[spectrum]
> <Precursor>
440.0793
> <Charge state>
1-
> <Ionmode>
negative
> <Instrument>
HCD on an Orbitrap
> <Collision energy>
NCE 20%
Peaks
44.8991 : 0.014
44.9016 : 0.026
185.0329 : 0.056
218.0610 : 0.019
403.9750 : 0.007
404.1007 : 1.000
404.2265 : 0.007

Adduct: [M+Cl]-
Formula: C20H15F4N3O2
Smiles: CC(O)(Cn1ccc2cc(F)ccc21)C(=O)Nc1ccc(C#N)c(C(F)(F)F)c1
Name: (R)-UT-155
